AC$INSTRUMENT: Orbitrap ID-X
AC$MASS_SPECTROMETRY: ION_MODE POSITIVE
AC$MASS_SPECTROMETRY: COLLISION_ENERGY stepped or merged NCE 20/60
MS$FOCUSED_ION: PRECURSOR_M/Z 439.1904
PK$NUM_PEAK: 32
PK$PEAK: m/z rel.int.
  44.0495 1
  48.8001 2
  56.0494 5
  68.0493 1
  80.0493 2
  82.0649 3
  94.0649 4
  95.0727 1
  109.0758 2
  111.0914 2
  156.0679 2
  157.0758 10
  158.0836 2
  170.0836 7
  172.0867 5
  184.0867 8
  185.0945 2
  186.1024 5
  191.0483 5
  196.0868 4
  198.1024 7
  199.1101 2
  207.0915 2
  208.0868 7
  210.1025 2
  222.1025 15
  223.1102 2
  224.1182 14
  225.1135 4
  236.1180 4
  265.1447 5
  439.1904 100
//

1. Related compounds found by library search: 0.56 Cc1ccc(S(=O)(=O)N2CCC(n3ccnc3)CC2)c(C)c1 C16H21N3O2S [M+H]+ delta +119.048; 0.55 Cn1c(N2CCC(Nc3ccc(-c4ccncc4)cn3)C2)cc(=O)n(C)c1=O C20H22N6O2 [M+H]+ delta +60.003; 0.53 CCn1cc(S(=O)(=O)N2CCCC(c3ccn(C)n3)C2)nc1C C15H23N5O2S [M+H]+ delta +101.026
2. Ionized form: [M+H]+
3. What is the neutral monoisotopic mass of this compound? 438.1838
4. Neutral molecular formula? C22H26N6O2S
5. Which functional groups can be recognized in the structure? sulfonamide, benzene ring, pyrrolidine, imidazole
6. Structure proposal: Cc1nc(S(=O)(=O)N2CC3CN(c4ccc(-c5ccccc5)nn4)CC3C2)cn1CC
